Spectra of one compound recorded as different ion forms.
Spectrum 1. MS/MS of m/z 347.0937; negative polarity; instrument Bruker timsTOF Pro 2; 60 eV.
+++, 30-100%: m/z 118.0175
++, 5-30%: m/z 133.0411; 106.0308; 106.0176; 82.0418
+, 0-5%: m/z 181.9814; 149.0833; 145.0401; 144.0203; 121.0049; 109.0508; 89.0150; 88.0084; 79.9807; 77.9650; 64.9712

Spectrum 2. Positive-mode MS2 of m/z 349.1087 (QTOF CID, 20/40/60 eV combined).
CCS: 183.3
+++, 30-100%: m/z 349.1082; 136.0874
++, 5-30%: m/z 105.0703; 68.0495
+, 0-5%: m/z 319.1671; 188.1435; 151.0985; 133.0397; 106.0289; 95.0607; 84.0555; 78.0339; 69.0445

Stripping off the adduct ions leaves 348.1010 from 347.0937 as [M-H]-; 348.1014 from 349.1087 as [M+H]+.
formula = C14H16N6O3S
fragments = from the [M+H]+ precursor, 136.0874 C7H10N3+, 68.0495 C4H6N+
name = 3-methyl-N-{2-methyl-5H,6H,7H,8H-[1,2,4]triazolo[1,5-a]pyridin-8-yl}-[1,2]oxazolo[5,4-b]pyridine-5-sulfonamide
smiles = Cc1nc2n(n1)CCCC2NS(=O)(=O)c1cnc2onc(C)c2c1
